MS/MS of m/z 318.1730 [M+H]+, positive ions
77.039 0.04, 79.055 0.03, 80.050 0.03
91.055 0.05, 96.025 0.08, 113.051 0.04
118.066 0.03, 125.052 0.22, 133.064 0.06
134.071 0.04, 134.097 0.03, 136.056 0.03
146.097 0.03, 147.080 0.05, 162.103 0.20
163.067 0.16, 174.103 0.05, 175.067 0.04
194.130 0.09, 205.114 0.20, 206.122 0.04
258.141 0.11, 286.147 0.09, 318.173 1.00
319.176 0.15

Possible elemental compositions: C18H24ClN3 (-0.5 ppm), C16H20FN5O (+1.7 ppm), C19H19N5 (+5.3 ppm); 24 CHNOPSFCl formulas within 10 ppm
Determine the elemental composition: C16H20FN5O
Identify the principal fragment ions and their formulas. 286.147 C15H17FN5+; 205.114 C12H14FN2+; 194.130 C10H16N3O+; 163.067 C9H8FN2+; 125.052 C6H6FN2+
Annotation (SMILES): COCc1n[nH]c(C2CN(c3ncccc3F)CC2C2CC2)n1
Which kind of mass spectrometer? Bruker timsTOF Pro 2
Collision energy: 20/40/60 eV combined
Collision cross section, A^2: 173.3
